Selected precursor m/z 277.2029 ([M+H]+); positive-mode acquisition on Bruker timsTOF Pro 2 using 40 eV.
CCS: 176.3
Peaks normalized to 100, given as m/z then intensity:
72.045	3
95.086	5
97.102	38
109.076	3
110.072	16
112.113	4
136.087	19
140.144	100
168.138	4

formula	C15H24N4O
smiles	CC(C(=O)NCC1CCCCC1)n1cc(C2CC2)nn1
name	N-(cyclohexylmethyl)-2-(4-cyclopropyl-1H-1,2,3-triazol-1-yl)propanamide
